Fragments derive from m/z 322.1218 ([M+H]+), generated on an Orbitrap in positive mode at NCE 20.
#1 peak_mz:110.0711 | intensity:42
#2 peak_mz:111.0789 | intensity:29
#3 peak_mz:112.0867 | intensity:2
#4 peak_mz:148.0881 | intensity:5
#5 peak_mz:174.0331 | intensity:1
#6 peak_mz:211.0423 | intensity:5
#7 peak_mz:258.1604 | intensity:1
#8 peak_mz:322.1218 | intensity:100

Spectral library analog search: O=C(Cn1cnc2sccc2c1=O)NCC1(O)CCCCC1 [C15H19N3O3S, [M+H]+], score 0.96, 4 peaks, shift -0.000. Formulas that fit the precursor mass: C15H19N3O3S (-0.6 ppm), C10H20ClN7OS (+2.1 ppm), C16H20NO4P (+4.8 ppm); 28 CHNOPSFCl formulas within 5 ppm. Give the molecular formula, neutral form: C15H19N3O3S. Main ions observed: 211.0423 C10H11O3S+, 148.0881 C10H12O+, 111.0789 C5H9N3+, 110.0711 C5H8N3+. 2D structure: c1cc(N(C)S(=O)(=O)c2ccc3c(c2)CC(C)(C)O3)nn1C.
